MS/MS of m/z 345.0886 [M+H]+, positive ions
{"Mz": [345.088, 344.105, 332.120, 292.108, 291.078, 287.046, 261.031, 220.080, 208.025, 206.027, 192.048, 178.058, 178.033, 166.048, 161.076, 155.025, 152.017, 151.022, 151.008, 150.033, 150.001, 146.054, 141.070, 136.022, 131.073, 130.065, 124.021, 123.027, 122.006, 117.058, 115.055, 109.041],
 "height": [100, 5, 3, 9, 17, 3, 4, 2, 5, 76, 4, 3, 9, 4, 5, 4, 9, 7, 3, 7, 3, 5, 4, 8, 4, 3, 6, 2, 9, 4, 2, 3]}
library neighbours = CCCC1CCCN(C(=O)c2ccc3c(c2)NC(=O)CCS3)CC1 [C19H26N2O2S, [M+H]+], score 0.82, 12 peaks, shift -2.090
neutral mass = 344.0806
candidate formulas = C15H15F3N2O2S (+2.0 ppm), C12H22ClFN2O2S2 (+5.2 ppm), C12H16N4O6S (+6.6 ppm), C13H19ClF2O6 (-7.3 ppm); 112 CHNOPSFCl formulas within 10 ppm
formula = C15H15F3N2O2S
fragments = 291.078 C12H14F3N2OS+, 206.027 C10H8NO2S+, 178.033 C9H8NOS+, 151.022 C8H7OS+, 136.022 C7H6NS+, 124.021 C6H6NS+, 122.006 C6H4NS+, 117.058 C8H7N+
groups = amide, lactam, thioether, benzene ring, trifluoromethyl
smiles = C=CCN(CC(F)(F)F)C(=O)c1ccc2c(c1)NC(=O)CCS2
name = 4-oxo-N-(prop-2-en-1-yl)-N-(2,2,2-trifluoroethyl)-2,3,4,5-tetrahydro-1,5-benzothiazepine-7-carboxamide
instrument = Bruker timsTOF Pro 2
collision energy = stepped 20/40/60 eV
ccs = 177.0
